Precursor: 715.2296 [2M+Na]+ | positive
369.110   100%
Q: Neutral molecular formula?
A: C17H19ClN4O2
Q: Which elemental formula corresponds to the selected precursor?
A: C34H38Cl2N8NaO4+
Q: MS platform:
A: Bruker timsTOF Pro 2
Q: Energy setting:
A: stepped 20/40/60 eV
Q: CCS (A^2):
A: 262.7
